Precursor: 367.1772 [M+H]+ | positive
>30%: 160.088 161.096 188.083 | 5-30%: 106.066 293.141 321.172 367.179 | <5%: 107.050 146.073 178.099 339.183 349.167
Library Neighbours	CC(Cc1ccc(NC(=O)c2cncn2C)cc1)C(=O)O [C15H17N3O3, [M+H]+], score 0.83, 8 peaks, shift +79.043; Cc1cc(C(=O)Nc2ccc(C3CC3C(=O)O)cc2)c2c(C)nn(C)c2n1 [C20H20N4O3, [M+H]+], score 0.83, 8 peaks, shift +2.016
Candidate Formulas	C20H22N4O3 (+2.0 ppm), C16H27FO8 (+2.5 ppm), C17H24ClFN6 (-9.8 ppm); 66 CHNOPSFCl formulas within 10 ppm
Formula	C20H22N4O3
Precursor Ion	C20H23N4O3+
Rdbe	12
Smiles	Cc1cc(C(=O)Nc2ccc(CC(C)C(=O)O)cc2)c2c(C)nn(C)c2n1
Name	2-methyl-3-(4-{1,3,6-trimethyl-1H-pyrazolo[3,4-b]pyridine-4-amido}phenyl)propanoic acid
Instrument	Bruker timsTOF Pro 2
Collision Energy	40 eV
Ccs	178.9
